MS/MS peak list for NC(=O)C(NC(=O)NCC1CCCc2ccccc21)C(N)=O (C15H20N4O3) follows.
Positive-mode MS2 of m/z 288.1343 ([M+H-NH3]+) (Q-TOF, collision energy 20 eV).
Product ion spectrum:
strong (>30%): 73.0404 145.1020 288.1371
medium (5-30%): 188.1078 271.1110
weak (<5%): 117.0706 244.1460
